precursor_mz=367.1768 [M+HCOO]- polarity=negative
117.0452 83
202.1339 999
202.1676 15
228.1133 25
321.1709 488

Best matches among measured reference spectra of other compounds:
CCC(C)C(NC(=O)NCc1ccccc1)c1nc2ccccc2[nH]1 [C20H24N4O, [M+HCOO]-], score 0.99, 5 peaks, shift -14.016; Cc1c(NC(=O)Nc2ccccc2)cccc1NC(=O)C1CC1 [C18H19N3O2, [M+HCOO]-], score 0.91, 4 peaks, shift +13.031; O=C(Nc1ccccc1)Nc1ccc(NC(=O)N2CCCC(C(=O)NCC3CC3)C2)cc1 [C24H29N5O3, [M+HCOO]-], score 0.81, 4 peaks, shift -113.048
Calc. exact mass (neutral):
322.1794
Possible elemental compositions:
C11H23F5N4O (-1.9 ppm), C19H22N4O (-2.4 ppm), C11H24ClFN8 (-3.3 ppm); 14 CHNOPSFCl formulas within 5 ppm
Best-fit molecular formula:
C19H22N4O
Give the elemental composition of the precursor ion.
C20H23N4O3-
Product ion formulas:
321.1709 C19H21N4O-; 202.1339 C12H16N3-; 117.0452 C7H5N2-
Functional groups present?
urea; benzene ring; imidazole
In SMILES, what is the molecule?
CCC(C)C(NC(=O)Nc1ccccc1)c1nc2ccccc2[nH]1
MS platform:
Orbitrap ID-X
Collision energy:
NCE 15/20/60 merged
